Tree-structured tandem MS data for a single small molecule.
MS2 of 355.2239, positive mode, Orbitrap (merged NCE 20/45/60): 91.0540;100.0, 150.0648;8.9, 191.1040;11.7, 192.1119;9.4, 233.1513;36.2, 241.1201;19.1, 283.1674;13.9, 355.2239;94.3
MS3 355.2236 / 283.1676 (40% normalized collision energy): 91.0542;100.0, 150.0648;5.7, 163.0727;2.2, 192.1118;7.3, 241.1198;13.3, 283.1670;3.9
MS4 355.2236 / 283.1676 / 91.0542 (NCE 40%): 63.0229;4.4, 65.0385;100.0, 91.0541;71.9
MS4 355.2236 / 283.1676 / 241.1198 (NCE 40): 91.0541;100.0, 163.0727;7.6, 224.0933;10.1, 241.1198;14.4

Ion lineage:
C19H27N6O+, minus C4H8O gives C15H19N6+, minus C8H12N6 gives C7H7+
C19H27N6O+, minus C4H8O gives C15H19N6+, minus C3H6 gives C12H13N6+
{"adduct": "[M+H]+", "formula": "C19H26N6O", "smiles": "CCC(CO)Nc1nc(NCc2ccccc2)c2ncn(C(C)C)c2n1", "name": "roscovitine", "reported_from": "Ophioparma ventosa"}
